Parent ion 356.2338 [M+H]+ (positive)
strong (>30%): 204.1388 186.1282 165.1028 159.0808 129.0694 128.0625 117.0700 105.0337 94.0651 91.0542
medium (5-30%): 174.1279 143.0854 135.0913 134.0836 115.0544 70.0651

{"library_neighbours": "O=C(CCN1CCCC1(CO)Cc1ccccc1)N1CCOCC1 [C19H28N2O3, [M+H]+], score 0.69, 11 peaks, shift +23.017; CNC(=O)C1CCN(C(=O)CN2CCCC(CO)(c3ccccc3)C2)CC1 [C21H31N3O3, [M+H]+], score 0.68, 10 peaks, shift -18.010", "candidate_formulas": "C21H29N3O2 (+1.5 ppm), C16H30ClN7 (+3.9 ppm), C15H31F2N3O4 (-4.9 ppm), C18H33N3O2S (-8.0 ppm), C19H28F3N3 (+8.4 ppm); 32 CHNOPSFCl formulas within 10 ppm", "formula": "C21H29N3O2", "precursor_ion": "C21H30N3O2+", "groups": "alcohol; tertiary amine; benzene ring; piperidine; imidazole", "smiles": "c1ccccc1C1(CO)CCN(CC2CCOC2c2nccn2C)CC1", "instrument": "Bruker timsTOF Pro 2", "collision_energy": "60 eV", "ccs": "185.7"}
